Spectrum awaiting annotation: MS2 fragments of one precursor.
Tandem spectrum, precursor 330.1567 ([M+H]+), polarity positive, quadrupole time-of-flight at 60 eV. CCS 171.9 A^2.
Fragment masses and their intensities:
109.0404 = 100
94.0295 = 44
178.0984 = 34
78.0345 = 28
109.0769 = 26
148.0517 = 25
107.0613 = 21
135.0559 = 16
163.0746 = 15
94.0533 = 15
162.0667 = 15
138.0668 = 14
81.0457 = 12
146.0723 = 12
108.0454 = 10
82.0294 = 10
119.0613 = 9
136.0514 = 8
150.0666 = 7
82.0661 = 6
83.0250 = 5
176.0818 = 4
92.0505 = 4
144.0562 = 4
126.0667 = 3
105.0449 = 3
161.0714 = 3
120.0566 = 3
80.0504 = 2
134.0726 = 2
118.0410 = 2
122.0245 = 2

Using [M+H]+, the arithmetic 330.1567 - 1.0073 gives 329.1494 Da for M.
Mass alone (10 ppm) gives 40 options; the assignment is C16H19N5O3, error +1.9 ppm, RDBE 10.
Here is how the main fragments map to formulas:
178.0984 C9H12N3O+, loss of C7H8N2O2
148.0517 C7H6N3O+, loss of C9H14N2O2
135.0559 C7H7N2O+, loss of C9H13N3O2
109.0769 C6H9N2+, loss of C10H11N3O3
109.0404 C5H5N2O+, loss of C11H15N3O2
107.0613 C6H7N2+, loss of C10H13N3O3
94.0533 C5H6N2+, loss of C11H14N3O3
94.0295 C5H4NO+, loss of C11H16N4O2
78.0345 C5H4N+, loss of C11H16N4O3
Pretty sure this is 4-{[1-(4-methoxypyrimidin-2-yl)pyrrolidin-3-yl]oxy}-N-methylpyridine-2-carboxamide, C16H19N5O3, SMILES COc1ccnc(N2CCC(Oc3ccnc(C(=O)NC)c3)C2)n1.
